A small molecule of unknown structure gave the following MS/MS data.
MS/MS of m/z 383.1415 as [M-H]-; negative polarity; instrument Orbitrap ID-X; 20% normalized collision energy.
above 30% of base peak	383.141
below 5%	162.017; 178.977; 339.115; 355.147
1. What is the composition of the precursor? C21H20FN2O4-
2. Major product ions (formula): 355.147 C20H20FN2O3-
3. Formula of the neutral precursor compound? C21H21FN2O4
4. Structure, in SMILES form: CC1Oc2c(cccc2C(=O)NC2(c3ccc(F)cc3)CCOCC2)NC1=O
